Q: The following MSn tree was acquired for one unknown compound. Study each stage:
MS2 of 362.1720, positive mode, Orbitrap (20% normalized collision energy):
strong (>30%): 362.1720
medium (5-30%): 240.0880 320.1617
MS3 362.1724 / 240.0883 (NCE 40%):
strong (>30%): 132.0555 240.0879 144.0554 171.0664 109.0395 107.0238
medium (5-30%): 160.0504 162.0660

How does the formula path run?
C19H20N7O+, minus C7H10N2 gives C12H10N5O+
{"adduct": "[M+H]+", "formula": "C19H19N7O", "smiles": "CCn1cc(C2CC(=O)Nc3c2c(C)nn3-c2nc3ccccc3[nH]2)cn1", "name": "1-(1H-1,3-BENZODIAZOL-2-YL)-4-(1-ETHYL-1H-PYRAZOL-4-YL)-3-METHYL-1H,4H,5H,6H,7H-PYRAZOLO[3,4-B]PYRIDIN-6-ONE"}
